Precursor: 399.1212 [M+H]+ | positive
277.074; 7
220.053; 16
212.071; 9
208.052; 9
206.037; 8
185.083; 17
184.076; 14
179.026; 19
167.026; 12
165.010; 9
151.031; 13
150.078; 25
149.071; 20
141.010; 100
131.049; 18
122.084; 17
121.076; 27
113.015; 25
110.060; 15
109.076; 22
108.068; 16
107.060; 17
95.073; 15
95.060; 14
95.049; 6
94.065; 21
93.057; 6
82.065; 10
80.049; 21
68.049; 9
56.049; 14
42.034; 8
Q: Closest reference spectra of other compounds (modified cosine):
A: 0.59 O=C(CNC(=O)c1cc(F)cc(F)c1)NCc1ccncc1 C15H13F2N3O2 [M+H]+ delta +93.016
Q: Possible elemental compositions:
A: C20H19ClN4O3 (-1.6 ppm), C11H21F3N2O10 (-2.3 ppm), C12H25F2O10P (-3.6 ppm), C18H18ClF3N4O (+4.5 ppm); 93 CHNOPSFCl formulas within 5 ppm
Q: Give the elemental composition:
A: C20H19ClN4O3
Q: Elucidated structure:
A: O=C(COc1ccc(Cl)cc1)N1CC(n2cc(COc3ccccc3)nn2)C1
Q: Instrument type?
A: Orbitrap ID-X
Q: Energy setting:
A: NCE 30%
